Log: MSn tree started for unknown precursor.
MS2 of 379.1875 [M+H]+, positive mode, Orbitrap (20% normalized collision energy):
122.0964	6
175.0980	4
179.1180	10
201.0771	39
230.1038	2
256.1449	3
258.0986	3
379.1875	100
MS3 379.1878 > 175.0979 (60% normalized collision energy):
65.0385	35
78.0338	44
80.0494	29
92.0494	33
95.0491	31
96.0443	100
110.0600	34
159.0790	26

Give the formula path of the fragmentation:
C20H23N6O2+ -(C11H12N2O2)-> C9H11N4+
Deduce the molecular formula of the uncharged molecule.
C20H22N6O2
Structure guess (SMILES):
Cc1cccc(C)c1NC(=O)CNC(=O)NCc1ccnc(-n2ccnc2)c1
